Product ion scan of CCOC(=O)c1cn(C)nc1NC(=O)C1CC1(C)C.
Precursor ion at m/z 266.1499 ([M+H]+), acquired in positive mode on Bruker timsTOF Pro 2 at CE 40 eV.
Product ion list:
Dominant, above 30% of base peak: 97.065 [C6H9O+] 124.051 [C5H6N3O+]. Intermediate, 5-30%: 79.055 [C6H7+] 142.062 [C5H8N3O2+] 166.061 [C7H8N3O2+] 170.093 [C7H12N3O2+]. Minor, below 5%: 77.040 [C6H5+] 148.051 [C7H6N3O+] 187.074.
